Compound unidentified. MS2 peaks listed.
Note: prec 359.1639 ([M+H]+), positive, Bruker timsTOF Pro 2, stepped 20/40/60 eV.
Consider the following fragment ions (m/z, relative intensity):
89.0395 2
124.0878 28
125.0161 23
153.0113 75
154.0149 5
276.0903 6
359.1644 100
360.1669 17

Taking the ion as [M+H]+, the neutral mass is 359.1639 - 1.0073 = 358.1566 Da.
Elemental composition C19H23ClN4O (+1.6 ppm, RDBE 10), picked from 74 formulas within 10 ppm.
Observed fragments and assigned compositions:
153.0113 C8H6ClO+, loss of C11H18N4
125.0161 C7H6Cl+, loss of C12H18N4O; chlorobenzyl
124.0878 C6H10N3+, loss of C13H14ClNO
Possible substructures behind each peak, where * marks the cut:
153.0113 *C(=O)c1ccc(Cl)cc1C
125.0161 *c1ccc(Cl)cc1C
124.0878 *c1nnc2n1CCCC2
Verdict: Cc1cc(Cl)ccc1C(=O)N1CCCCC1c1nnc2n1CCCC2 (formula C19H23ClN4O).
